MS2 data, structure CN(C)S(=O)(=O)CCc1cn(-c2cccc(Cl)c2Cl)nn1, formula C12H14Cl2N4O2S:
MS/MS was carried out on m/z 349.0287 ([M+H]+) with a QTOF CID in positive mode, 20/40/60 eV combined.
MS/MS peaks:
108.9847 81 C6H2Cl+
142.0659 79
144.9614 287
171.9722 461
172.9694 108
177.0345 225
182.9769 193
209.9878 286
212.0030 80
303.9711 999 C10H8Cl2N3O2S+
Ion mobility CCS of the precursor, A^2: 175.2
